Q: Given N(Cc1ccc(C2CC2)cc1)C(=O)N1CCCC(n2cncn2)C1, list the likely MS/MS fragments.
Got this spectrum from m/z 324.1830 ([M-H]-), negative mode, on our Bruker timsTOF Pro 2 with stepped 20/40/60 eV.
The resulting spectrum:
above 30% of base peak: [68.026 [C2H2N3-]]
5-30%: [144.081 [C10H10N-]	172.076 [C11H10NO-]	324.184]
below 5%: [124.086 [C6H10N3-]	189.104]
CCS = 187.8
